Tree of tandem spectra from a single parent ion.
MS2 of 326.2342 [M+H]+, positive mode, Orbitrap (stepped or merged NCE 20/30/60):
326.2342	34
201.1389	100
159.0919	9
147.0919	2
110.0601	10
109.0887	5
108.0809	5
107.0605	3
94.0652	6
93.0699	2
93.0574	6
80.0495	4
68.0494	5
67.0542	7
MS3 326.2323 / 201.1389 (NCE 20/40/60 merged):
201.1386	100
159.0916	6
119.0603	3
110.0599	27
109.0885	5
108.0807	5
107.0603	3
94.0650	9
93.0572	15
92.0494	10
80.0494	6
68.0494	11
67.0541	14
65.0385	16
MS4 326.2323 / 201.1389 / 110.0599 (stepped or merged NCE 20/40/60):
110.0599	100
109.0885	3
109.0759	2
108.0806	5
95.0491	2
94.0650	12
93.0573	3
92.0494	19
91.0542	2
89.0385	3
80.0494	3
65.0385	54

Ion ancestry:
C19H28N5+, minus C6H11N3 gives C13H17N2+
1. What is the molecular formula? C19H27N5
2. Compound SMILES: c1(C(C)(C)C)cn(C2CC3CCC(C2)N3Cc2ccccn2)nn1
